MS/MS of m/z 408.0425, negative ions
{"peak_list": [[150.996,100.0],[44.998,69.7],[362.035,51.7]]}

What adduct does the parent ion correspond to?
[M+HCOO]-
What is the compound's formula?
C16H14ClN3O3S
Best-matching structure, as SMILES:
O=C(NCCn1cnc2ccsc2c1=O)c1ccc(Cl)cc1OC
Which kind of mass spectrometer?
Orbitrap ID-X
Collision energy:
15% (normalized)
